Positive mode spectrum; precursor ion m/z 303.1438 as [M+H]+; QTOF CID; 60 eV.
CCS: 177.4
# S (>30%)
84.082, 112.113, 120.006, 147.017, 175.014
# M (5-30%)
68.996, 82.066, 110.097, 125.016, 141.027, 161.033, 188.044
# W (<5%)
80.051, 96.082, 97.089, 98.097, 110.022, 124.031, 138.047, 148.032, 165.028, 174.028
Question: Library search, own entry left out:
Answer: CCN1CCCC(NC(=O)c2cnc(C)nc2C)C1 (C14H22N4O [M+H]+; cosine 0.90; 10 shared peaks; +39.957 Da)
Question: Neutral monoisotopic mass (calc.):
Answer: 302.1354
Question: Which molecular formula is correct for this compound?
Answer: C13H17F3N4O
Question: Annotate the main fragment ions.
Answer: 188.044 C7H5F3N3+; 175.014 C6H2F3N2O+; 147.017 C5H2F3N2+; 112.113 C7H14N+; 84.082 C5H10N+
Question: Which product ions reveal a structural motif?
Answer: 84.082 = tetrahydropyridinium (piperidine type)
Question: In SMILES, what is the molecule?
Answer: CCN1CCCC(NC(=O)c2cnc(C(F)(F)F)nc2)C1
